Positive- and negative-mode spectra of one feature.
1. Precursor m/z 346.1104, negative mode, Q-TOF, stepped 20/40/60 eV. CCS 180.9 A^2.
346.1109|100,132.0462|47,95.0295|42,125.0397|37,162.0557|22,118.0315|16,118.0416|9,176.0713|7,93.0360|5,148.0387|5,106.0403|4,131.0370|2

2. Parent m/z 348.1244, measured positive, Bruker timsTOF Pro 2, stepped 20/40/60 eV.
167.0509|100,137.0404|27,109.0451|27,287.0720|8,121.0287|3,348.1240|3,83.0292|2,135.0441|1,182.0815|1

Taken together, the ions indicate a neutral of 347.1177 from 346.1104 as [M-H]-, 347.1171 from 348.1244 as [M+H]+.
- Molecular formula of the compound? C18H18FNO5
- Fragment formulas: from the [M+H]+ precursor, 287.0720 C16H12FO4+, 167.0509 C9H8FO2+, 137.0404 C8H6FO+, 121.0287 C7H5O2+, 109.0451 C7H6F+
- Best-matching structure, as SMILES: COC(=O)c1cc(F)ccc1COc1ccc(C(=O)NCCO)cc1
